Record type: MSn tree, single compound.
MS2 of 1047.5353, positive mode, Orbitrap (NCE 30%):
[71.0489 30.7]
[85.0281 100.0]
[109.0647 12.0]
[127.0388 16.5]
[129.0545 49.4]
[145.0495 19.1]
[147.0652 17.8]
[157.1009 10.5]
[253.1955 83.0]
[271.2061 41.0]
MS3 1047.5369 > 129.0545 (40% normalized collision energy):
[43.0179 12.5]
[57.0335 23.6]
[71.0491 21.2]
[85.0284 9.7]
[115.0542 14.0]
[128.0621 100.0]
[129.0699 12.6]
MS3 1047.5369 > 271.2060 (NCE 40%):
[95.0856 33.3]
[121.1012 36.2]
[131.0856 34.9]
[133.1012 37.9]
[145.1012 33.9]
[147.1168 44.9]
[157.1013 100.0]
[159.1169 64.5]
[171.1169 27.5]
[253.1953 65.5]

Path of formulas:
C51H83O22+ -(C45H74O19)-> C6H9O3+
Which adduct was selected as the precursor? [M+H-H2O]+. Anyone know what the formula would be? C51H84O23. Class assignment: Lipids and lipid-like molecules > Steroids and steroid derivatives > Steroidal glycosides. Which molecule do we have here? Protodeltonin. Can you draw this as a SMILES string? CC(CCC1(O)OC2CC3C4CC=C5CC(OC6OC(CO)C(OC7OC(CO)C(O)C(O)C7O)C(O)C6OC6OC(C)C(O)C(O)C6O)CCC5(C)C4CCC3(C)C2C1C)COC1OC(CO)C(O)C(O)C1O.
